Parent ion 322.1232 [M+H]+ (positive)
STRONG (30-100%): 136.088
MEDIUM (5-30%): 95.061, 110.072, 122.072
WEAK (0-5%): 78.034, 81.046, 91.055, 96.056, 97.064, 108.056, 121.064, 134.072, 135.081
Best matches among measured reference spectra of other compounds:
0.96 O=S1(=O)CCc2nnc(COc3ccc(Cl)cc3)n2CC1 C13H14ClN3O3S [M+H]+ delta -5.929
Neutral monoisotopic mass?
321.1147
What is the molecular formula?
C15H19N3O3S
Key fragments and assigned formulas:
136.088 C7H10N3+; 122.072 C6H8N3+; 110.072 C5H8N3+
Output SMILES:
Cc1ccc(C)c(OCc2nnc3n2CCS(=O)(=O)CC3)c1
Instrument:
Bruker timsTOF Pro 2
CE:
60 eV
Collision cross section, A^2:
175.8
